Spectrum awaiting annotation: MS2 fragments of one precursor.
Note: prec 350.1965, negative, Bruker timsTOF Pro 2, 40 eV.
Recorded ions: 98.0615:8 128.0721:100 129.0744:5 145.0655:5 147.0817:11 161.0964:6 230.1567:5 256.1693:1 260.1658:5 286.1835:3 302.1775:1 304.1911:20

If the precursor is [M+HCOO]-, then M = 350.1965 - 44.9982 = 305.1983 Da.
11 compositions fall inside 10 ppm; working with C18H27NO3 (-2.6 ppm; RDBE 6).
Major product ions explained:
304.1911 C18H26NO3-, loss of formic acid from the adduct (CH2O2)
161.0964 C11H13O-, loss of C8H15NO4
147.0817 C10H11O-, loss of C9H17NO4
128.0721 C6H10NO2-, loss of C13H18O3
98.0615 C5H8NO-, loss of C14H20O4
Result: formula C18H27NO3, SMILES CC(O)C(C)(CNC(=O)C1CCOCC1)Cc1ccccc1
